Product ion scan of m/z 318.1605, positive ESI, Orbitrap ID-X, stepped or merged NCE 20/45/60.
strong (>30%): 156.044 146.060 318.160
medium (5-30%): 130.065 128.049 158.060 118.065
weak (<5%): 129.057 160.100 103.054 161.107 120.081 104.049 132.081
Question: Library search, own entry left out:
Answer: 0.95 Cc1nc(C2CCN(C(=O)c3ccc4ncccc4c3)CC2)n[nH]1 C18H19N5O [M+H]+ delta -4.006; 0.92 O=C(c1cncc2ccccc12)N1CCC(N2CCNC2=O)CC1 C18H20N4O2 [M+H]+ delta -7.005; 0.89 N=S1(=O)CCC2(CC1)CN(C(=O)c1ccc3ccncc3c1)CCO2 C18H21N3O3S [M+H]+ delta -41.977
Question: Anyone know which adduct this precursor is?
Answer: [M+H]+
Question: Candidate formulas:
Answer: C20H19N3O (+1.3 ppm), C17H20FN3O2 (-2.3 ppm), C12H23N5O3S (+3.4 ppm), C10H20FN9S (-4.5 ppm); 15 CHNOPSFCl formulas within 5 ppm
Question: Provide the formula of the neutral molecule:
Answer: C20H19N3O
Question: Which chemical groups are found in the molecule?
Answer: amide; aniline nitrogen; benzene ring; pyridine; piperazine
Question: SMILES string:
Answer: O=C(c1cncc2ccccc12)N1CCN(c2ccccc2)CC1
